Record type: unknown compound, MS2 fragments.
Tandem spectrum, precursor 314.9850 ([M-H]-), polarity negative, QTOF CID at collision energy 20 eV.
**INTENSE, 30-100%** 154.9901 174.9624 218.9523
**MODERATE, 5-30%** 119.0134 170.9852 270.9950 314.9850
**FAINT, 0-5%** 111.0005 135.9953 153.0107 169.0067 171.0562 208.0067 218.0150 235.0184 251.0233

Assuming [M-H]-, subtracting the adduct gives 314.9850 + 1.0073 = 315.9923 Da for the neutral.
Of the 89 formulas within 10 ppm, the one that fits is C11H9ClN2O5S (+0.7 ppm, RDBE 8).
Sub-formulas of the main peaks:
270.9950 C10H8ClN2O3S-, loss of carbon dioxide (CO2)
218.9523 C7H4ClO4S-, loss of C4H4N2O
174.9624 C6H4ClO2S-, loss of C5H4N2O3
154.9901 C7H4ClO2-, loss of C4H4N2O3S
119.0134 C7H3O2-, loss of C4H5ClN2O3S
111.0005 C6H4Cl-, loss of C5H4N2O5S
Solution: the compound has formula C11H9ClN2O5S and SMILES Cc1oncc1NS(=O)(=O)c1ccc(C(=O)O)cc1Cl.
